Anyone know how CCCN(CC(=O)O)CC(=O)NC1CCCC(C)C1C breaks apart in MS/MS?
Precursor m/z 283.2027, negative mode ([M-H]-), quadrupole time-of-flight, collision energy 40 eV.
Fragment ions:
strong (>30%): 239.2126 [C14H27N2O-]
medium (5-30%): 86.0241 [C3H4NO2-] 129.1036 [C6H13N2O-] 168.1394 [C10H18NO-] 197.1650 [C11H21N2O-] 283.2025 [C15H27N2O3-]
weak (<5%): 114.0554 [C5H8NO2-] 128.0714 [C6H10NO2-] 195.1513 [C11H19N2O-] 225.1979 [C13H25N2O-]
CCS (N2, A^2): 245.2
